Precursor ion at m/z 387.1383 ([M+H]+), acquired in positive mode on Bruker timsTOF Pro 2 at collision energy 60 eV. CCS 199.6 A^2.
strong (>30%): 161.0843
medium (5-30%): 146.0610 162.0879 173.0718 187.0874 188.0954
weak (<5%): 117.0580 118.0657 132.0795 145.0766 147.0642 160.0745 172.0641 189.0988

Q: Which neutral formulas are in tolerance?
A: C20H22N2O4S (+2.6 ppm), C13H23FN2O10 (-6.9 ppm), C17H23F5O2S (-7.4 ppm); 140 CHNOPSFCl formulas within 10 ppm
Q: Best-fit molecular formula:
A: C20H22N2O4S
Q: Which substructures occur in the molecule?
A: methoxy; aniline nitrogen; sulfonamide; benzene ring; pyridine
Q: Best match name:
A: N-(2-ethyl-4-oxo-1,4-dihydroquinolin-6-yl)-4-methoxy-3,5-dimethylbenzene-1-sulfonamide
Q: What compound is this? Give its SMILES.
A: CCc1cc(=O)c2cc(NS(=O)(=O)c3cc(C)c(OC)c(C)c3)ccc2[nH]1
